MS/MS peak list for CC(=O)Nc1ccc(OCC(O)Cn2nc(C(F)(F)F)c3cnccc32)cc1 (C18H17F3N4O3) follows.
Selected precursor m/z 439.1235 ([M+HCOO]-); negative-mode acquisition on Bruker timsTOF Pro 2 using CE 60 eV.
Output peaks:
m/z 134.025 | 100 = C7H4NO2-; 149.048 | 17; 186.028 | 16 = C7H3F3N3-; 150.055 | 10 = C8H8NO2-; 107.037 | 8; 106.030 | 4.
